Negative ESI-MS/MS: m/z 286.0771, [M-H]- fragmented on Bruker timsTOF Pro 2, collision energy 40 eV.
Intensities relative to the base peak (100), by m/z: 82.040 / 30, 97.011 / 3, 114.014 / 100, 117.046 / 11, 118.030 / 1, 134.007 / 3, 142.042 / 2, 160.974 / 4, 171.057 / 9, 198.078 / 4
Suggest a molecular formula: C13H13N5OS. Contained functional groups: amide; nitrile; thioether; benzene ring. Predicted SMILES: CC(Sc1nncn1C)C(=O)Nc1ccc(C#N)cc1.
